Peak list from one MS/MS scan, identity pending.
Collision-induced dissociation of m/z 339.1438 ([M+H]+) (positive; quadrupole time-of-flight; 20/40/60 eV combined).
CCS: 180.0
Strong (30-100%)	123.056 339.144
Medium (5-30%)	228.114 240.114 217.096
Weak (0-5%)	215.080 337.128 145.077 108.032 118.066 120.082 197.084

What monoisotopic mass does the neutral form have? 338.1354. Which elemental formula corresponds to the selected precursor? C16H18F3N4O+. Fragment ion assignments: 240.114 C14H14N3O+; 228.114 C13H14N3O+; 217.096 C10H12F3N2+; 215.080 C10H10F3N2+; 123.056 C6H7N2O+. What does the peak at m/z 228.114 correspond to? C13H14N3O+. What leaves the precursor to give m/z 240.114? C2H4F3N. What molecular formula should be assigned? C16H17F3N4O. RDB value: 9. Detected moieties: amide, tertiary amine, benzene ring, pyrazole, trifluoromethyl. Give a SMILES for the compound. C1c2cccc(NC(=O)c3cc(CC)n[nH]3)c2CN1CC(F)(F)F. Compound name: 3-ethyl-N-[2-(2,2,2-trifluoroethyl)-2,3-dihydro-1H-isoindol-4-yl]-1H-pyrazole-5-carboxamide.
